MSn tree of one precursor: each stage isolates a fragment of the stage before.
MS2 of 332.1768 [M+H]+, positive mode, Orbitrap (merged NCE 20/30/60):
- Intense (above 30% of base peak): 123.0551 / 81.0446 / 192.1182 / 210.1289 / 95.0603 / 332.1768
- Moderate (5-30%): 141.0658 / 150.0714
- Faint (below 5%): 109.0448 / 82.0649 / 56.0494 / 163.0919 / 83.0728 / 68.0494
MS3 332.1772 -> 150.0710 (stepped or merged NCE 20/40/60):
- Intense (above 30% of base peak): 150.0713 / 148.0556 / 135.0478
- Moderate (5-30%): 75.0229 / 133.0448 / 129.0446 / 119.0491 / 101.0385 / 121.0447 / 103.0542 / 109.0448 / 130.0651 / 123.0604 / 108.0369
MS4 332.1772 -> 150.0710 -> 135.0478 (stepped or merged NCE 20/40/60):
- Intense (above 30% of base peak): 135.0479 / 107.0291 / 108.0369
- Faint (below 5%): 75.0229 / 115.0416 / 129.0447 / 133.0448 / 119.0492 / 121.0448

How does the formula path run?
C18H23FN3O2+ -(C9H14N2O2)-> C9H9FN+ -(CH3)-> C8H6FN+
1. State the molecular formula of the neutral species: C18H22FN3O2
2. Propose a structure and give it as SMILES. C(Cc1cnc[nH]1)C(=O)N1CCC(O)(Cc2ccccc2F)CC1
